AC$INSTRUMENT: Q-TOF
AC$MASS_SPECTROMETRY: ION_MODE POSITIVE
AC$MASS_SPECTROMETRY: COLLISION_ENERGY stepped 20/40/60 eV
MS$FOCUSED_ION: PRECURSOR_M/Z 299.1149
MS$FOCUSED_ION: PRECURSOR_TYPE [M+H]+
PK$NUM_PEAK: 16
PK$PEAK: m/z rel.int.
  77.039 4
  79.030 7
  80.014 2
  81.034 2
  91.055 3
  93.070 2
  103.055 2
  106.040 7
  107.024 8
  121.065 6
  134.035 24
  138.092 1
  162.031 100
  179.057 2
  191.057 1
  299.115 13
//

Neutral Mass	298.1066
Formula	C15H14N4O3
Precursor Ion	C15H15N4O3+
Smiles	c1c(C(=O)N2CC(Cc3ccoc3)C2)cnc2[nH]c(=O)[nH]c12
